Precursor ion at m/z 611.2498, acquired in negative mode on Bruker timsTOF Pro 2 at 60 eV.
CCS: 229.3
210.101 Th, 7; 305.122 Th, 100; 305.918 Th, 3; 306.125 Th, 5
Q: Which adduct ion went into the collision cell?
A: [2M-H]-
Q: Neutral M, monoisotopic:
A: 306.1292
Q: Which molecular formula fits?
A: C15H16F2N4O
Q: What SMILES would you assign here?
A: c12nnc(Cc3ccccc3)n1CC(NC(=O)C(F)F)CC2
